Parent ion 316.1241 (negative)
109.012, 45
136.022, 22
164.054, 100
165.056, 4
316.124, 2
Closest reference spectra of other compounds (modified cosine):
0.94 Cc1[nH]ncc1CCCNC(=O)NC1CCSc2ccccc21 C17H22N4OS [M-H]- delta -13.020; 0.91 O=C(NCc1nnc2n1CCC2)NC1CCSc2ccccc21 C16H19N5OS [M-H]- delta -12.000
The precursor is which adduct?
[M-H]-
Candidate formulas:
C15H19N5OS (+1.1 ppm), C12H17F6N3 (-4.1 ppm), C11H19N5O6 (-6.8 ppm); 40 CHNOPSFCl formulas within 10 ppm
What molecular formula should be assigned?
C15H19N5OS
Exercise: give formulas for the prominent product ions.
164.054 C9H10NS-; 136.022 C7H6NS-; 109.012 C6H5S-
Proposed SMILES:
CC(NC(=O)NC1CCSc2ccccc21)c1nncn1C
Instrument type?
Bruker timsTOF Pro 2
CE:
stepped 20/40/60 eV
CCS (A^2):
176.0
